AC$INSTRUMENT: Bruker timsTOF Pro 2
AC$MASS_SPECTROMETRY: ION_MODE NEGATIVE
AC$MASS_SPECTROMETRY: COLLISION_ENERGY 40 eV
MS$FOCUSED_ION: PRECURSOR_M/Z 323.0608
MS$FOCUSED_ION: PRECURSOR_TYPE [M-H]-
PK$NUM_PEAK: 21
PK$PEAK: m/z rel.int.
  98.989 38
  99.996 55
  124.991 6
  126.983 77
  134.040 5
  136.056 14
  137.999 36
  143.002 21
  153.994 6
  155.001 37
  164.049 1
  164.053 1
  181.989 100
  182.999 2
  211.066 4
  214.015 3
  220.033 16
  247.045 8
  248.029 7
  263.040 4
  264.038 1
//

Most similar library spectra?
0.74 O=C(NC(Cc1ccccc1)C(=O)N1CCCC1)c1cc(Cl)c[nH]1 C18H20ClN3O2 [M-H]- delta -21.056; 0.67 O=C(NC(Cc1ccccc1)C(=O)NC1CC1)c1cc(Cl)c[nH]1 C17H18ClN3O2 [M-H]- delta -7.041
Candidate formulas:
C16H18ClO3P (-0.4 ppm), C15H14ClFN2O3 (+1.2 ppm), C11H7F3N8O (-4.4 ppm), C9H14F5N2O3P (+5.7 ppm), C11H20Cl2F2O4 (-8.0 ppm); 89 CHNOPSFCl formulas within 10 ppm
Which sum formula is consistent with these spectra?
C15H14ClFN2O3
Contained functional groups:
ester; amide; methoxy; benzene ring; aryl fluoride; aryl chloride
Proposed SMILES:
COC(=O)C(Cc1ccc(F)cc1)NC(=O)c1cc(Cl)c[nH]1
